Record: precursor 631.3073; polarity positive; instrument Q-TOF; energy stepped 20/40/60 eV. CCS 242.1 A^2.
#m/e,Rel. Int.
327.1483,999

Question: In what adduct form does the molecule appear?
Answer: [2M+Na]+
Question: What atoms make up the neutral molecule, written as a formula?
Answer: C17H21FN2O2
